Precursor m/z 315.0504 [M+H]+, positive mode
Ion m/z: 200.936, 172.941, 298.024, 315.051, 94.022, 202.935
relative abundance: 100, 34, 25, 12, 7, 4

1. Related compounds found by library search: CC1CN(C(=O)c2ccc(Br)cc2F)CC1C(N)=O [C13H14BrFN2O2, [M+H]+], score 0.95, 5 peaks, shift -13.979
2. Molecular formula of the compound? C13H16BrFN2O
3. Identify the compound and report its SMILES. C1CC(N)CC(C)N1C(=O)c1cc(F)ccc1Br
4. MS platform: Bruker timsTOF Pro 2
5. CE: 20/40/60 eV combined
6. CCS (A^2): 156.9
